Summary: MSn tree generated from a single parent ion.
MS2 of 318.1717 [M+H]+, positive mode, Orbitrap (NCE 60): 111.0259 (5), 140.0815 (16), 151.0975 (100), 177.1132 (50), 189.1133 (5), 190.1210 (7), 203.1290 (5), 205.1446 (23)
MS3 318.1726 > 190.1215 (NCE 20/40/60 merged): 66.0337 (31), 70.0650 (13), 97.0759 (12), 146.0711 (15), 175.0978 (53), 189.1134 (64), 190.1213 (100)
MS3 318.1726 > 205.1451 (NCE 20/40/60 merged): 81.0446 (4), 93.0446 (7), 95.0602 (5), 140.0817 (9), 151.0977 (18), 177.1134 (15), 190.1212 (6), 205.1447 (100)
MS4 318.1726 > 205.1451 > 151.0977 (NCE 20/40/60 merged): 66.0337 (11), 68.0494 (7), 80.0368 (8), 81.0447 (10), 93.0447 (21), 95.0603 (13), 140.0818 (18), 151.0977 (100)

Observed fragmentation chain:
C16H21FN5O+ -(C5H4FNO)-> C11H17N4+ -(C4H6)-> C7H11N4+
Question: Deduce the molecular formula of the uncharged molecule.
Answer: C16H20FN5O
Question: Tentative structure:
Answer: CN(C)c1ccnc(N2CCC(COc3ccc(F)cn3)C2)n1
